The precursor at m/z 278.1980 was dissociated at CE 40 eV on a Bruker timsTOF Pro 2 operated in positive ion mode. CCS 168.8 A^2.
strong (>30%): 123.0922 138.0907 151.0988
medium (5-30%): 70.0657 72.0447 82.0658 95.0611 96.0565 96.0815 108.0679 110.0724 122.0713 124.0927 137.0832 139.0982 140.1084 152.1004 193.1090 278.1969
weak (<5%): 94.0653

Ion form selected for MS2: [M+H]+. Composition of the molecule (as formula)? C14H23N5O. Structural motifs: amide; tertiary amine. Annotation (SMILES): n12c(C)nnc1CN(CCC(=O)NC1CCCC1)CC2. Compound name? N-cyclopentyl-3-{3-methyl-5H,6H,7H,8H-[1,2,4]triazolo[4,3-a]pyrazin-7-yl}propanamide.
